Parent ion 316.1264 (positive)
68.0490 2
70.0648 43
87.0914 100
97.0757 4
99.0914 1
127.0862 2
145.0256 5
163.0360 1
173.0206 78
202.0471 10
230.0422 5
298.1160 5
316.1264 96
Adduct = [M+H]+
Formula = C14H16F3N3O2
Fragments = 173.0206 C8H4F3O+, 87.0914 C4H11N2+, 70.0648 C4H8N+
Rdbe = 7
Smiles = c1(C(F)(F)F)cccc(C(=O)NCC(=O)NC2CCNC2)c1
Instrument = Orbitrap ID-X
Collision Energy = merged NCE 20/30/60
